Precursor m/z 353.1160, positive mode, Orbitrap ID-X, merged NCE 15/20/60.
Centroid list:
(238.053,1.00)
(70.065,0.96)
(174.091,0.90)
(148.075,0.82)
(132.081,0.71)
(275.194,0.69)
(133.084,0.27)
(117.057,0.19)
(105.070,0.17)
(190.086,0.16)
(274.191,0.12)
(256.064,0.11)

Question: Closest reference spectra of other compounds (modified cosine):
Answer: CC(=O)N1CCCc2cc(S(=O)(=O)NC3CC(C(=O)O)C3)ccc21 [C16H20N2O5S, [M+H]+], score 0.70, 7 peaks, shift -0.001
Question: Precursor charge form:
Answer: [M+H]+
Question: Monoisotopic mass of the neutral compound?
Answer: 352.1093
Question: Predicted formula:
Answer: C16H20N2O5S
Question: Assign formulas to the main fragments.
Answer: 238.053 C11H12NO3S+, 174.091 C11H12NO+, 70.065 C4H8N+
Question: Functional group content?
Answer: carboxylic acid; amide; sulfonamide; benzene ring
Question: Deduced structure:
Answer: C=CCN(CC(=O)O)S(=O)(=O)c1ccc2c(c1)CCCN2C(C)=O
